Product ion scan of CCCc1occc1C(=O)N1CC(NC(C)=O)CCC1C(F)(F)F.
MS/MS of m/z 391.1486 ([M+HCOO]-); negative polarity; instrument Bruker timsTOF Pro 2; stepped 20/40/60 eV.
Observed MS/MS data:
184.051|0.03
226.087|0.03
243.115|0.06
263.121|0.05
285.124|0.07 "C16H17N2O3-"
287.093|0.19
305.132|0.09
325.138|0.40
345.143|1.00 "C16H20F3N2O3-"
CCS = 186.2
